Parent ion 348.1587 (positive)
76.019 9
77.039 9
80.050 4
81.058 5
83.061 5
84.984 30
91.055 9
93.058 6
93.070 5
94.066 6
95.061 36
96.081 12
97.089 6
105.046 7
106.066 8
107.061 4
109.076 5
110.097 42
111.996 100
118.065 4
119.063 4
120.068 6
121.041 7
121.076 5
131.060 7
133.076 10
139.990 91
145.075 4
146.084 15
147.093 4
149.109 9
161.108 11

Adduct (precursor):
[M+H]+
Identify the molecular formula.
C17H22ClN5O
Proposed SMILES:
CN1CCCC(CNC(=O)c2ccncc2Cl)C1c1ccnn1C
Instrument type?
Bruker timsTOF Pro 2
Collision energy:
60 eV
CCS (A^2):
183.1
